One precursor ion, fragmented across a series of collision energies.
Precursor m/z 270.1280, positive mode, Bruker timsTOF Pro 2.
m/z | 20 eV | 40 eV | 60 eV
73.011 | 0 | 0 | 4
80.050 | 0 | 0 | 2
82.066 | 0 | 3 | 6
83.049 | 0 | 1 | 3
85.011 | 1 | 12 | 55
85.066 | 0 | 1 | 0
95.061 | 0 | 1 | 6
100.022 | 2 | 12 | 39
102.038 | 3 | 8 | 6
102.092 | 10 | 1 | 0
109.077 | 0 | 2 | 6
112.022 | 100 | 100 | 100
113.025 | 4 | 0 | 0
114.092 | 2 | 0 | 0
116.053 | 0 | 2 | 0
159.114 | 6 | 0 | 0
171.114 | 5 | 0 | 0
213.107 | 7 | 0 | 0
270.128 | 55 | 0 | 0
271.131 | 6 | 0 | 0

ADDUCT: [M+H]+
FRAGMENTS: 112.022 C5H6NS+; 102.092 C5H12NO+; 100.022 C4H6NS+
FORMULA: C12H19N3O2S
SMILES: Cc1ncsc1CN(C)C(=O)NCC1CCCO1
